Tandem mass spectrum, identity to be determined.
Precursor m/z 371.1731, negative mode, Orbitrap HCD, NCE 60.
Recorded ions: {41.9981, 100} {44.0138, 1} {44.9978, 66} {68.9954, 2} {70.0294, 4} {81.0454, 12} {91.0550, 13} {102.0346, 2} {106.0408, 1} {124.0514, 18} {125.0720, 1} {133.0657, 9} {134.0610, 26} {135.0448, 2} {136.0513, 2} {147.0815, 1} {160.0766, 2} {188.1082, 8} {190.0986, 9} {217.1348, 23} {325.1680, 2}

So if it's [M+HCOO]-, the molecule itself is 371.1731 - 44.9982 = 326.1749 Da.
16 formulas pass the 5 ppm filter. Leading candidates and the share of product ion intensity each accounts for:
C15H23FN4O3 -1.6 ppm, 99%
C18H22N4O2 +1.9 ppm, 99%
C13H23ClN8 +4.5 ppm, 99%
While C18H22N4O2 and C13H23ClN8 explain an equal share of the peaks, the assignment goes to C18H22N4O2 (+1.9 ppm, RDBE 10).
Formulas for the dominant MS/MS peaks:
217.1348 C13H17N2O-, loss of C6H6N2O3
134.0610 C8H8NO-, loss of C11H15N3O3
124.0514 C5H6N3O-, loss of C14H17NO3
91.0550 C7H7-, loss of C12H16N4O4
41.9981 CNO-, loss of C18H23N3O3; cyanate
Give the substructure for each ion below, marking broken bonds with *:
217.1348 *N1CCC(NC(=O)c2ccccc2C)CC1
134.0610 *NC(=O)c1ccccc1C
124.0514 *N(*)C(=O)c1cc(C)[nH]n1
91.0550 *c1ccccc1C
Confirmed: Cc1cc(C(=O)N2CCC(NC(=O)c3ccccc3C)CC2)n[nH]1 (C18H22N4O2).
